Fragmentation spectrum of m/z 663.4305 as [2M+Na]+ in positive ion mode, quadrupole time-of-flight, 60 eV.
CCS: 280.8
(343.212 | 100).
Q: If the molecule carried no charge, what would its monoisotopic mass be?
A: 320.2212
Q: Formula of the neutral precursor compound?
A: C17H28N4O2
Q: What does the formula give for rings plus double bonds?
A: 6
